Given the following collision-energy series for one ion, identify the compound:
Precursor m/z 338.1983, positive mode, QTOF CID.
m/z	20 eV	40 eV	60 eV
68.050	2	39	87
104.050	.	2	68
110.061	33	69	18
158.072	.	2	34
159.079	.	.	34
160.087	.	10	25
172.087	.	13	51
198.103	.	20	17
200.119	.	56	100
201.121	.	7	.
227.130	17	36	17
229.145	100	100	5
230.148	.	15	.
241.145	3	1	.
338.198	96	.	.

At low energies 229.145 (C13H17N4+) dominates the spectrum; 200.119 (C12H14N3+) does so at high energies.
{"adduct": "[M+H]+", "formula": "C19H23N5O", "smiles": "Cc1noc(C)c1CN1CCCC(c2n[nH]c(-c3ccccc3)n2)C1"}
